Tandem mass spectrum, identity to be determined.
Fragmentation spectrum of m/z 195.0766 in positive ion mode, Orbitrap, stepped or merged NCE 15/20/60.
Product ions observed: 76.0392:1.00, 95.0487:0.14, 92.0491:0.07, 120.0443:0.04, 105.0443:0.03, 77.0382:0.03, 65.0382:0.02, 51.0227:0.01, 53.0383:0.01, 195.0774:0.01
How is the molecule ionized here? [M+H]+
Molecular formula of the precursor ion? C9H11N2O3+
Fragment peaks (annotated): 120.0443 C7H6NO+; 92.0491 C6H6N+; 76.0392 C2H6NO2+
What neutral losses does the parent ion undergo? C2H5NO2 (glycine) to 120.0443
Elemental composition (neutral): C9H10N2O3
Structural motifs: carboxylic acid, urea, benzene ring
Proposed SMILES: N(C(=O)NCC(=O)O)c1ccccc1
Compound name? [(anilinocarbonyl)amino]acetic acid
